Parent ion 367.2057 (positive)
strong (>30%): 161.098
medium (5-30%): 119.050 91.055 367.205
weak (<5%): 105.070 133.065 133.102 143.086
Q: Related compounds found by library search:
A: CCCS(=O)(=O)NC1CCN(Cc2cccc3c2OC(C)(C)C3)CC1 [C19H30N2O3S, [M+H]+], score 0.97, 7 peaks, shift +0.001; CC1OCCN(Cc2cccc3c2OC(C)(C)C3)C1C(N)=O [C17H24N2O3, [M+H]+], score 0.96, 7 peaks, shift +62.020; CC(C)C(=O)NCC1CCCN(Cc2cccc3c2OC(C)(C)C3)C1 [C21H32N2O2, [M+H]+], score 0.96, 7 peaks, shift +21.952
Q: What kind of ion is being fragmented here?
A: [M+H]+
Q: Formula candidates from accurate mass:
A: C27H26O (+0.2 ppm), C19H30N2O3S (+1.9 ppm), C14H31ClN6OS (+4.3 ppm), C12H24F6N6 (+4.8 ppm); 49 CHNOPSFCl formulas within 10 ppm
Q: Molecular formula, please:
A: C19H30N2O3S
Q: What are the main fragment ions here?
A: 161.098 C11H13O+; 119.050 C8H7O+; 105.070 C8H9+; 91.055 C7H7+
Q: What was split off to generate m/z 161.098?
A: C8H18N2O2S
Q: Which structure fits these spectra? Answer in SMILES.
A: CCCS(=O)(=O)N1CCC(NCc2cccc3c2OC(C)(C)C3)CC1
Q: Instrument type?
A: Bruker timsTOF Pro 2
Q: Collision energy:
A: stepped 20/40/60 eV
Q: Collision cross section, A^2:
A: 187.1
